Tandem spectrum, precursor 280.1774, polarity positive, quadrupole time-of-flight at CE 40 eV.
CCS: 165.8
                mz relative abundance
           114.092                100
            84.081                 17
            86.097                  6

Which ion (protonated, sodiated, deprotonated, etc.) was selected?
[M+H]+
Formula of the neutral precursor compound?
C13H21N5O2
Top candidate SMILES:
CCN1CCOCC1C(=O)NCCNc1cnccn1
